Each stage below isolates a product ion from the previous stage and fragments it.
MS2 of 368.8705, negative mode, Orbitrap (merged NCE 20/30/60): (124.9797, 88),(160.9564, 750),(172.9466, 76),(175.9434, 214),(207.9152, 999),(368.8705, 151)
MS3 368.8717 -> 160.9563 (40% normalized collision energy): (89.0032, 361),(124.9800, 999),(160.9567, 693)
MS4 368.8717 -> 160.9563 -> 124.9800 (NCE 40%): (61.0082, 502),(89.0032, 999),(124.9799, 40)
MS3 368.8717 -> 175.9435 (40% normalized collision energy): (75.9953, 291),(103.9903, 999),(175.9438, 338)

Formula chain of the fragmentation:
C12H5Cl4O3S- -(C6H2Cl2O2S)-> C6H3Cl2O- -(ClH)-> C6H2ClO-
1. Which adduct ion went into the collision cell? [M-H]-
2. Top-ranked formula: C12H6Cl4O3S
3. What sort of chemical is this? Phenyl sulfoxides
4. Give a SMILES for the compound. [O-][S+](c1cc(Cl)cc(Cl)c1O)c1cc(Cl)cc(Cl)c1O
5. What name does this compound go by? Bithionoloxide
